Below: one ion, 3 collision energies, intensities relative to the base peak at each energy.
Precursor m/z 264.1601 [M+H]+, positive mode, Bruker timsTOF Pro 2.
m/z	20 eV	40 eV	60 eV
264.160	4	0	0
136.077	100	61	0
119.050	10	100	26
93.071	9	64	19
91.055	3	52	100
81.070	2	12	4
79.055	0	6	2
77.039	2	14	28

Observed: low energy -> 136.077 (C8H10NO+) base peak; high energy -> 91.055 (C7H7+) base peak.
FRAGMENTS	136.077 C8H10NO+; 119.050 C8H7O+; 93.071 C7H9+; 91.055 C7H7+; 81.070 C6H9+; 77.039 C6H5+
FORMULA	C15H21NO3
NAME	N-[4-(2-hydroxyethyl)oxan-4-yl]-4-methylbenzamide
SMILES	Cc1ccc(C(=O)NC2(CCO)CCOCC2)cc1
